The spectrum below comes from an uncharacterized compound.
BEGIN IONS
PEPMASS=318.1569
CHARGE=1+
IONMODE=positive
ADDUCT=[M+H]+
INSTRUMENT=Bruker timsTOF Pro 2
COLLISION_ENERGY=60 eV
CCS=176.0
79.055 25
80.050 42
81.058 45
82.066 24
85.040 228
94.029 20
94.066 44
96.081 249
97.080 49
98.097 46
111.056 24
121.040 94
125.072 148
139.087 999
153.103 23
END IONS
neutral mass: 317.1488
precursor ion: C15H20N5O3+
fragments: 139.087 C7H11N2O+, 96.081 C6H10N+, 85.040 C3H5N2O+
formula: C15H19N5O3
rdbe: 9
groups: tertiary amine; urea; piperidine; furan
smiles: O=C1NCCN1C1CCN(Cc2nc(-c3ccoc3)no2)CC1
name: 1-(1-{[3-(furan-3-yl)-1,2,4-oxadiazol-5-yl]methyl}piperidin-4-yl)imidazolidin-2-one
